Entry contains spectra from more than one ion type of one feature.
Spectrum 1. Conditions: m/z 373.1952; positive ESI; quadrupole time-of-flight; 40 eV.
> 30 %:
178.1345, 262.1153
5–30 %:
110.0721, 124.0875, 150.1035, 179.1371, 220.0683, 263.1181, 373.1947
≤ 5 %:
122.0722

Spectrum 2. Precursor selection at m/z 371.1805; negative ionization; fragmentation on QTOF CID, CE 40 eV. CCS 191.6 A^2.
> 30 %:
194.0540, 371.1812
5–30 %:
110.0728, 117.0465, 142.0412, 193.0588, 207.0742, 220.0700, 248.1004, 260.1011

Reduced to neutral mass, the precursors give 372.1879 from 373.1952 as [M+H]+, 372.1878 from 371.1805 as [M-H]-.
1. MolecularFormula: C19H22F2N6
2. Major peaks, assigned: from the [M+H]+ precursor, 262.1153 C14H14F2N3+; 220.0683 C11H8F2N3+; 178.1345 C10H16N3+; 124.0875 C6H10N3+; 110.0721 C5H8N3+
3. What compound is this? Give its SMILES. C1(Nc2nc(C(F)F)nc3ccccc23)CCCN(c2cc(C)nn2C)C1
4. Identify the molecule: 2-(difluoromethyl)-N-[1-(1,3-dimethyl-1H-pyrazol-5-yl)piperidin-3-yl]quinazolin-4-amine
